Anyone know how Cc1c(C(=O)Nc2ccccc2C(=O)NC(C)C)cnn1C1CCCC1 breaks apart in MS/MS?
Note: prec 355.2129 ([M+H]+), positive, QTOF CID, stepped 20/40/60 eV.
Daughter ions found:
> 302.166 6
> 284.164 6
> 228.078 21
> 225.061 7
> 177.102 23
> 146.024 14
> 140.028 7
> 109.041 100
